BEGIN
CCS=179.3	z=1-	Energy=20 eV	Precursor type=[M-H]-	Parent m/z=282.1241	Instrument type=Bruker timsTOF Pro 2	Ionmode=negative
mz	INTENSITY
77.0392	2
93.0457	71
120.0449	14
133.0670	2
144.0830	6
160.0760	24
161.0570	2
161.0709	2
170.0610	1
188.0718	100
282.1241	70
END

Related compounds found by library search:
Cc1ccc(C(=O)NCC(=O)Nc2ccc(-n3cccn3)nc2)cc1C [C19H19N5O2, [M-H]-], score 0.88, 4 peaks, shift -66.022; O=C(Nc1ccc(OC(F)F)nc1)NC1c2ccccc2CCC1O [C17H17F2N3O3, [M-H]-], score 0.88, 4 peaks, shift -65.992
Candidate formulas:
C16H17N3O2 (-2.5 ppm), C9H22FN5S2 (+4.6 ppm), C10H22ClN3O4 (+5.3 ppm), C9H22N3O5P (+5.9 ppm), C8H18FN5O5 (+7.7 ppm); 20 CHNOPSFCl formulas within 10 ppm
Provide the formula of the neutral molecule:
C16H17N3O2
Can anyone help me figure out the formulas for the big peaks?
188.0718 C11H10NO2-; 160.0760 C10H10NO-; 93.0457 C5H5N2-
Propose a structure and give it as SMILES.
O=C(CCCNC(=O)c1ccccc1)Nc1cccnc1
